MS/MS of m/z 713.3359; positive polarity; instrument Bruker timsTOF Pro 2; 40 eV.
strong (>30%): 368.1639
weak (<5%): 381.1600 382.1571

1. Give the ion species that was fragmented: [2M+Na]+
2. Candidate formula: C20H24FNO3
3. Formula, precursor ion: C40H48F2N2NaO6+
